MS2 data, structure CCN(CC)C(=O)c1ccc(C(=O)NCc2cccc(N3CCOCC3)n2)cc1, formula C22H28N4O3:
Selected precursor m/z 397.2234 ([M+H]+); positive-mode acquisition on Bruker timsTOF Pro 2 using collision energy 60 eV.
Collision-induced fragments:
**Dominant (> 30 %)** 105.0338 105.0704 147.0685 148.1123 204.1028
**Intermediate (5–30 %)** 77.0392 103.0182 103.0546 104.0262 106.0668 118.0655 119.0734 120.0687 120.0811 132.0744 133.0829 148.0772 161.0840 176.1079 177.1036
Collision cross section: 208.3
